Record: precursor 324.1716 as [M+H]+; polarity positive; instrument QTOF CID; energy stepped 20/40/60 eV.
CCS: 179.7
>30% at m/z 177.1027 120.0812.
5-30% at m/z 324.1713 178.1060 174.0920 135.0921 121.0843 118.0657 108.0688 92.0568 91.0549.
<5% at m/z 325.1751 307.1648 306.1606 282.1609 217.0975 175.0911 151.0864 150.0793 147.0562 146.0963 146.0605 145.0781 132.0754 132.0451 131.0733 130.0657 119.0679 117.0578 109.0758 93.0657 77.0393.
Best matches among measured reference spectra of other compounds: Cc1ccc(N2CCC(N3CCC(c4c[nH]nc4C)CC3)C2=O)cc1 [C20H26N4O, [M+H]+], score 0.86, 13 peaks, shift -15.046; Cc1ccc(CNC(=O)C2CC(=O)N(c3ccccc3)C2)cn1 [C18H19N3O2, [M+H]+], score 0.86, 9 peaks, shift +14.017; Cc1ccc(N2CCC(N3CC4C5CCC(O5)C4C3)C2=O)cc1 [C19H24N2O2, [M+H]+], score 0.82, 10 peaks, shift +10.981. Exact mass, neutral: 323.1634. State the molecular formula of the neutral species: C19H21N3O2. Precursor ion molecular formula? C19H22N3O2+. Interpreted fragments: 177.1027 C10H13N2O+, 135.0921 C8H11N2+, 120.0812 C8H10N+, 108.0688 C6H8N2+, 91.0549 C7H7+. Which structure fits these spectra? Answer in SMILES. CC(=O)Nc1cccc(NC2CCN(c3ccc(C)cc3)C2=O)c1.
